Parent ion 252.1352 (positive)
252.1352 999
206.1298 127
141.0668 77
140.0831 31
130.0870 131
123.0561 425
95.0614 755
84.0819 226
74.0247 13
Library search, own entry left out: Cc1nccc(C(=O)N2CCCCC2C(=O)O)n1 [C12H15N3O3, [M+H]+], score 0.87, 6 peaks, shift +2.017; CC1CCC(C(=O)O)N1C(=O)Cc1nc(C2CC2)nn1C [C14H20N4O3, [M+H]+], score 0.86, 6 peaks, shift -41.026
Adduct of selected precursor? [M+H]+
Calc. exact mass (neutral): 251.1270
Formula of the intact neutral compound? C12H17N3O3
For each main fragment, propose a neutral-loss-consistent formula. 206.1298 C11H16N3O+, 140.0831 C6H10N3O+, 130.0870 C6H12NO2+, 123.0561 C6H7N2O+, 95.0614 C5H7N2+, 84.0819 C5H10N+
Which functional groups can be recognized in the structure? carboxylic acid, amide, pyrazole
Proposed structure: Cn1cc(CC(=O)NC(CC2CC2)C(=O)O)cn1
Which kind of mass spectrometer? Bruker timsTOF Pro 2
Collision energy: 20 eV
